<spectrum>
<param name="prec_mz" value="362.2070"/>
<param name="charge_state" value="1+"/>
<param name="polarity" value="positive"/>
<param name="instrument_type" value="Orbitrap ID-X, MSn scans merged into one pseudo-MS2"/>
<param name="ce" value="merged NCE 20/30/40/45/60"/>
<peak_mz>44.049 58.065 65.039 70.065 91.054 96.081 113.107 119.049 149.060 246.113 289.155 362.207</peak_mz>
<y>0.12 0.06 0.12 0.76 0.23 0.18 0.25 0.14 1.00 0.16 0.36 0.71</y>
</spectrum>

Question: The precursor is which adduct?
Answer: [M+H]+
Question: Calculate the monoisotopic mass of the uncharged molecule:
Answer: 361.2002
Question: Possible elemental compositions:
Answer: C19H27N3O4 (-1.2 ppm), C14H27F4N3O3 (+2.4 ppm), C20H28FN3S (+2.6 ppm), C10H26F3N9S (+3.7 ppm), C20H23N7 (-4.9 ppm); 20 CHNOPSFCl formulas within 5 ppm
Question: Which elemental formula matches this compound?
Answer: C19H27N3O4
Question: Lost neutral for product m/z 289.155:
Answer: C3H7NO
Question: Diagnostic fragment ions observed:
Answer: 91.054 = benzyl/tropylium
Question: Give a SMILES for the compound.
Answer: CC(C(=O)NC1CCN(CC(=O)N(C)C)CC1)c1ccc2c(c1)OCO2
